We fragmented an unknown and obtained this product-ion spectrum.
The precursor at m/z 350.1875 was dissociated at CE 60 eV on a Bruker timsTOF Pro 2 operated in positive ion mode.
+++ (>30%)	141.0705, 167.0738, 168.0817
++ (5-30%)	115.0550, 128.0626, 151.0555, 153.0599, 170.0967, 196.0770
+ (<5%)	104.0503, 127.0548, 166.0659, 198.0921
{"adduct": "[M+H]+", "neutral_mass": "349.1790", "precursor_ion": "C21H24N3O2+", "fragments": "198.0921 C13H12NO+; 196.0770 C13H10NO+; 170.0967 C12H12N+; 168.0817 C12H10N+; 167.0738 C12H9N+; 153.0599 C11H7N+; 151.0555 C12H7+; 104.0503 C7H6N+", "formula": "C21H23N3O2", "rdbe": "12", "groups": "amide; benzene ring; pyridine; piperazine", "smiles": "O=C(c1ccc(-c2ccccc2)nc1C)N1CCN(C(=O)C2CC2)CC1"}
